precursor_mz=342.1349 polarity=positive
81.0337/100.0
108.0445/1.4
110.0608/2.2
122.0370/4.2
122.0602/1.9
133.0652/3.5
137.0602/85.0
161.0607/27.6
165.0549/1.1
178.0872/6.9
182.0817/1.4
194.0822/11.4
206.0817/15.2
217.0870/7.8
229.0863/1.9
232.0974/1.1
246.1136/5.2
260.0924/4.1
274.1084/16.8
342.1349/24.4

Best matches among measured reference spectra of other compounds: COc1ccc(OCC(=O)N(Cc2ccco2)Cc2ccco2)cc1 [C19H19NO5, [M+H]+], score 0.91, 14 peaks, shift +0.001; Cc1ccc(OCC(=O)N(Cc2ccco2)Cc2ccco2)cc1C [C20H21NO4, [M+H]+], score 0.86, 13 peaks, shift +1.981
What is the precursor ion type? [M+H]+
What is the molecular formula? C19H19NO5
Can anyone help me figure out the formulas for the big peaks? 161.0607 C10H9O2+; 137.0602 C8H9O2+; 81.0337 C5H5O+
Substructures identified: amide, methoxy, benzene ring, furan
Please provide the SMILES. COc1ccccc1OCC(=O)N(Cc1ccco1)Cc1ccco1
Which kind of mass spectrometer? Bruker timsTOF Pro 2
Which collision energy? 20 eV
